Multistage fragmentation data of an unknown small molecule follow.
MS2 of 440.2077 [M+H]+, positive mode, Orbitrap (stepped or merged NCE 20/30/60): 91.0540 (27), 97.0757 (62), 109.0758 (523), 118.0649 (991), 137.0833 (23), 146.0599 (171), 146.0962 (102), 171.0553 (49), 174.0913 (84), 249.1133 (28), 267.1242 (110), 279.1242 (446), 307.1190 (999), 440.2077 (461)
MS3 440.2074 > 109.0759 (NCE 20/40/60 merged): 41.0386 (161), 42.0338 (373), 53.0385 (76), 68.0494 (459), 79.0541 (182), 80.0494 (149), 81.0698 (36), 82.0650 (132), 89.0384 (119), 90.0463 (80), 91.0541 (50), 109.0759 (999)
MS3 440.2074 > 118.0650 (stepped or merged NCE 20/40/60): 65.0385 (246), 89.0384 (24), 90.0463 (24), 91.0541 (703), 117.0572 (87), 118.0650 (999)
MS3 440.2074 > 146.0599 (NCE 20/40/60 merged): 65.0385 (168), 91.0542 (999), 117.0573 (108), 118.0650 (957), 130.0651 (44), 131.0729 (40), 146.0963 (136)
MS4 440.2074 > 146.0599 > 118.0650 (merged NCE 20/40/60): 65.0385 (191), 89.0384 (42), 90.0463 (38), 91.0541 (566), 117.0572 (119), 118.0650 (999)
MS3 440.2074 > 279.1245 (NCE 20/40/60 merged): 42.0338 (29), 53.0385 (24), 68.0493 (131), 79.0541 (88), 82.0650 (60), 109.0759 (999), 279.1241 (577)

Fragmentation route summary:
C26H26N5O2+ -(C18H18N4O2)-> C8H8N+
C26H26N5O2+ -(C17H18N4O)-> C9H8NO+ -(CO)-> C8H8N+
C26H26N5O2+ -(C10H11NO)-> C16H15N4O+
{"formula": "C26H25N5O2", "smiles": "Cc1cc(C)n(-c2nc(-c3ccccc3)cc(=O)n2CC(=O)N2CCCc3ccccc32)n1"}
